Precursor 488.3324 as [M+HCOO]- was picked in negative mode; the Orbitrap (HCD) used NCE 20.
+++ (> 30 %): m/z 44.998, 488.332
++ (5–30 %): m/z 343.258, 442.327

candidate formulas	C16H42FN9O4 (-0.4 ppm), C26H50ClNS (-2.4 ppm), C23H45N3O5 (-3.9 ppm), C24H43F2N3O2 (+4.2 ppm); 13 CHNOPSFCl formulas within 5 ppm
formula	C23H45N3O5
precursor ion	C24H46N3O7-
fragments	442.327 C23H44N3O5-, 343.258 C18H35N2O4-
groups	alcohol, tertiary amine, urea, piperidine
smiles	OC1CN(CCCCCCN(C(=O)NC(C)(C)C)C2CCCCC2)C(CO)C(O)C1O
